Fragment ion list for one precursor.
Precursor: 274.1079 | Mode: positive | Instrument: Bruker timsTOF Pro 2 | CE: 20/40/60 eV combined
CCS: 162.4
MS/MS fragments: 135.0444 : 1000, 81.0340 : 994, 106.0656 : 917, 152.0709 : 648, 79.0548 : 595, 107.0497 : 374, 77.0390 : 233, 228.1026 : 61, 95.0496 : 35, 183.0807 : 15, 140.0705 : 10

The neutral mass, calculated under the [M+H]+ assumption, is 274.1079 - 1.0073 = 273.1006 Da.
10 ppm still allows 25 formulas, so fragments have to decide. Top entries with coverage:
C8H15N7O2S -0.6 ppm, 100%
C15H15NO4 +1.9 ppm, 100%
C10H16ClN5O2 +5.0 ppm, 100%
C9H16N5O3P +5.7 ppm, 99%
Fragment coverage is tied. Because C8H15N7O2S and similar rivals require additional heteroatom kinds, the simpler C15H15NO4 is chosen (+1.9 ppm; RDBE 9).
Going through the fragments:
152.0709 C8H10NO2+, loss of C7H6O2
135.0444 C8H7O2+, loss of C7H9NO2
107.0497 C7H7O+, loss of C8H9NO3
106.0656 C7H8N+, loss of C8H8O4
81.0340 C5H5O+, loss of C10H11NO3
79.0548 C6H7+, loss of C9H9NO4
77.0390 C6H5+, loss of C9H11NO4; phenyl
Matched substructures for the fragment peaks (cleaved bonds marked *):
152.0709 *NC(C(=O)O)c1ccccc1
135.0444 *C(C(=O)O)c1ccccc1
106.0656 *NC(*)c1ccccc1
81.0340 *Cc1ccco1
The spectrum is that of 2-[3-(furan-2-yl)propanamido]-2-phenylacetic acid, C15H15NO4, SMILES O=C(CCc1ccco1)NC(C(=O)O)c1ccccc1.
